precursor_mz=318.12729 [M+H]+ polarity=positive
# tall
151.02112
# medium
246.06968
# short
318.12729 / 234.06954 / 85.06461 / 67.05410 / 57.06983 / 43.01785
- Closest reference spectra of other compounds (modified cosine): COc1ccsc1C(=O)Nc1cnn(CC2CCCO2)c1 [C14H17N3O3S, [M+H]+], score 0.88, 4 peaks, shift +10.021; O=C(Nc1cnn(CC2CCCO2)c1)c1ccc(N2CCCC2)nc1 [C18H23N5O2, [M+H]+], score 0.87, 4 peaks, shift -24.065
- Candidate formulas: C16H19N3O2S (+0.7 ppm), C9H19N9S2 (-1.5 ppm), C14H21FNO4P (+2.5 ppm), C13H20FN3O3S (-2.9 ppm), C13H17F6NO (-4.5 ppm); 24 CHNOPSFCl formulas within 5 ppm
- Identify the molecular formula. C16H19N3O2S
- Do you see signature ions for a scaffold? 57.06983 = butyl cation
- In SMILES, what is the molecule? CSc1ccccc1C(=O)Nc1cnn(C2CCOCC2)c1
- Which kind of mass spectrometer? Orbitrap ID-X
- Collision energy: NCE 30%
